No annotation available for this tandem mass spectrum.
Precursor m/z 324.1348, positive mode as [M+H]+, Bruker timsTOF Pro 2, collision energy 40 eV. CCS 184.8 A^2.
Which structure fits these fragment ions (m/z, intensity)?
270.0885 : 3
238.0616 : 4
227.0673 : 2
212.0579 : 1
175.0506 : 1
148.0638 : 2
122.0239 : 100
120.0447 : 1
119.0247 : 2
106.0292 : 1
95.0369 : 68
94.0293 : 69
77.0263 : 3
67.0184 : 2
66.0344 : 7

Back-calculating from [M+H]+, 324.1348 - 1.0073 yields a neutral mass of 323.1275 Da.
We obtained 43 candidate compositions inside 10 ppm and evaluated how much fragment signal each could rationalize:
C11H17N9OS -0.5 ppm, 99%
C18H17N3O3 +1.6 ppm, 100%
C16H22NO4P -3.5 ppm, 99%
Fragment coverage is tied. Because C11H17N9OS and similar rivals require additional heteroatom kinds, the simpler C18H17N3O3 is chosen (+1.6 ppm; RDBE 12).
With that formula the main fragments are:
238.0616 C13H8N3O2+, loss of C5H10O
95.0369 C5H5NO+, loss of C13H13N2O2
94.0293 C5H4NO+, loss of C13H14N2O2
77.0263 C5H3N+, loss of C13H15N2O3
66.0344 C4H4N+, loss of C14H14N2O3
Substructure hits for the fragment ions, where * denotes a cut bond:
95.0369 *Oc1cc(*)ccn1
94.0293 *Oc1cc(*)ccn1
77.0263 *c1ccnc(*)c1
Output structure COc1ccccc1-c1noc(-c2ccnc(OC3CCC3)c2)n1, formula C18H17N3O3.
